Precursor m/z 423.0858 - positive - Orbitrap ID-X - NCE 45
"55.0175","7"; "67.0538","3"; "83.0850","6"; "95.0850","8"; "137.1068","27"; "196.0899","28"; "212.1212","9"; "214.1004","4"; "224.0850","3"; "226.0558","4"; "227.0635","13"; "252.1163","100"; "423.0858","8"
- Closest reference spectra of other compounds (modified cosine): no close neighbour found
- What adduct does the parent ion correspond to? [M+H]+
- What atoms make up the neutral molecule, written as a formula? C18H23BrN4OS
- Molecular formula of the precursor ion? C18H24BrN4OS+
- Identify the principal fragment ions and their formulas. 252.1163 C12H18N3OS+, 224.0850 C10H14N3OS+, 212.1212 C10H18N3S+, 196.0899 C9H14N3S+, 83.0850 C6H11+, 67.0538 C5H7+
- What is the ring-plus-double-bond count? 9
- Groups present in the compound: amide, thioether, benzene ring, aryl bromide
- Molecular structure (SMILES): CCn1c(SCC(=O)Nc2ccc(Br)cc2)nnc1C1CCCCC1
